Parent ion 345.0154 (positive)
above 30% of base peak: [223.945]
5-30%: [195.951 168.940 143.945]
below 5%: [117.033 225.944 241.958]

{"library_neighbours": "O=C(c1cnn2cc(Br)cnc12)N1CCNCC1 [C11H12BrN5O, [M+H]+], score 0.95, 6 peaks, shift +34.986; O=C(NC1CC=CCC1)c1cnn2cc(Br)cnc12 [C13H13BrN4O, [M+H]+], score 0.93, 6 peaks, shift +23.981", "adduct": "[M+H]+", "neutral_mass": "344.0084", "formula": "C12H11BrF2N4O", "fragments": "223.945 C7H3BrN3O+, 195.951 C6H3BrN3+", "name": "6-bromo-N-cyclopropyl-N-(2,2-difluoroethyl)pyrazolo[1,5-a]pyrimidine-2-carboxamide", "smiles": "O=C(c1cc2ncc(Br)cn2n1)N(CC(F)F)C1CC1", "instrument": "Bruker timsTOF Pro 2", "collision_energy": "40 eV", "ccs": "162.9"}
